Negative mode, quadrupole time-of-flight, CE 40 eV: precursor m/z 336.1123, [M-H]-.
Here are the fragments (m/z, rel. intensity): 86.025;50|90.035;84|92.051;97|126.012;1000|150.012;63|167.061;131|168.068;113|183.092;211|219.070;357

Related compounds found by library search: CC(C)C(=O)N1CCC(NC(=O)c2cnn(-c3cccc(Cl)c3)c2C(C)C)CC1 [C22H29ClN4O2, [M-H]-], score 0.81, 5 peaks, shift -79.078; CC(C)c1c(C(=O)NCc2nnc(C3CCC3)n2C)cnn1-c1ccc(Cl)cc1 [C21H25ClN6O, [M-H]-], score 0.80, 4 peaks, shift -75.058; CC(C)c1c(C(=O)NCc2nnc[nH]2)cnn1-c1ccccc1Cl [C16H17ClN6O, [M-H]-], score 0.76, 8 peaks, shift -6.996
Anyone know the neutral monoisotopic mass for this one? 337.1193
Formula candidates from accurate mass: C16H20ClN3O3 (+0.8 ppm), C15H12FN9 (-1.2 ppm), C11H20ClF4N3O2 (+4.6 ppm); 58 CHNOPSFCl formulas within 10 ppm
Give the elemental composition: C16H20ClN3O3
Note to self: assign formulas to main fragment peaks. 219.070 C12H12ClN2-; 183.092 C12H11N2-; 167.061 C11H7N2-
SMILES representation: CC(C)c1c(C(=O)NC(CO)CO)cnn1-c1ccccc1Cl
